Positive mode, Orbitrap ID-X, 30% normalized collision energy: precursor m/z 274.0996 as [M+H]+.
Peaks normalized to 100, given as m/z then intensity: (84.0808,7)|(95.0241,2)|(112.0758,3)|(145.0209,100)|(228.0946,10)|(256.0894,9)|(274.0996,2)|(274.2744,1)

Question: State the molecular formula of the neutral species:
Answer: C11H13F2N3O3
Question: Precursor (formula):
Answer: C11H14F2N3O3+
Question: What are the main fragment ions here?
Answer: 256.0894 C11H12F2N3O2+, 228.0946 C10H12F2N3O+, 145.0209 C5H3F2N2O+, 84.0808 C5H10N+
Question: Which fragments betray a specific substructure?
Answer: 84.0808 = tetrahydropyridinium (piperidine type)
Question: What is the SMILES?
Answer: O=C(O)C1CCCN(C(=O)c2cnn(C(F)F)c2)C1
